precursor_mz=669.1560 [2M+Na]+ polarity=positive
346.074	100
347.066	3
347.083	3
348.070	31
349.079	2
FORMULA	C15H15ClFN3O2
PRECURSOR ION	C30H30Cl2F2N6NaO4+
INSTRUMENT	Bruker timsTOF Pro 2
COLLISION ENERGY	stepped 20/40/60 eV
CCS	263.9
